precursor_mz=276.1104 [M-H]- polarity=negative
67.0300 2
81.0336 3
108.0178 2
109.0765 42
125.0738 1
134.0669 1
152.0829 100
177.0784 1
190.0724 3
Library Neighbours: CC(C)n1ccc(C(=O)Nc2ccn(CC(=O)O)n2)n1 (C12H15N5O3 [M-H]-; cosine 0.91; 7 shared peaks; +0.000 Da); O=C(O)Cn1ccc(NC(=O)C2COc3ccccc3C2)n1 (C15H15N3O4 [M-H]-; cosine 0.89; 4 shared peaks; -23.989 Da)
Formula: C12H15N5O3
Fragments: 152.0829 C7H10N3O-; 109.0765 C6H9N2-
Groups: carboxylic acid, amide, pyrazole
Smiles: n1c(NC(=O)c2cnn(CCC)c2)ccn1CC(=O)O
Name: 2-[3-(1-propyl-1H-pyrazole-4-amido)-1H-pyrazol-1-yl]acetic acid
Instrument: Bruker timsTOF Pro 2
Collision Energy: 40 eV
Ccs: 161.8
